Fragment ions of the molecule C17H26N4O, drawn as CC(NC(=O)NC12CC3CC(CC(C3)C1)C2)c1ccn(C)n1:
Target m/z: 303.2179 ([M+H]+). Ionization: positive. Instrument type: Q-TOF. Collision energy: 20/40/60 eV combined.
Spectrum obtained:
{"moz": [109.0773,126.1038,135.1178],
 "intensity": [100,15,11],
 "ion": ["C6H9N2+","C6H12N3+","C10H15+"]}
